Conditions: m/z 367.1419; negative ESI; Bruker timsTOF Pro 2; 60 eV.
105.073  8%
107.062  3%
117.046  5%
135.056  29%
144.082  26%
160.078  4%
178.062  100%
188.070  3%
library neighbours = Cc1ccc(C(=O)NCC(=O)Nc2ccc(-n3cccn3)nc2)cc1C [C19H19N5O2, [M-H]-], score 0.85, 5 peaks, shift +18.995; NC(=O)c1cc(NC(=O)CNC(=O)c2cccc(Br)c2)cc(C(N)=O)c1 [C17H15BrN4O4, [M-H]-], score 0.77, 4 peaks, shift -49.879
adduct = [M-H]-
candidate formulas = C16H29FO4S2 (+0.1 ppm), C13H25ClF4N2O3 (+0.5 ppm), C19H20N4O4 (+2.0 ppm), C9H18F6N8O (-4.3 ppm); 84 CHNOPSFCl formulas within 10 ppm
formula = C19H20N4O4
smiles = Cc1cc(C)cc(C(=O)NCC(=O)Nc2cc(C(N)=O)cc(C(N)=O)c2)c1
